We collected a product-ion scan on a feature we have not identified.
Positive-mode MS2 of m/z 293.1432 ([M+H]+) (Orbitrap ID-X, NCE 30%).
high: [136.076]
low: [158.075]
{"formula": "C14H20N4OS", "smiles": "Cc1cc(C)c(CNc2nc(C(C)(C)C)ns2)c(=O)[nH]1"}
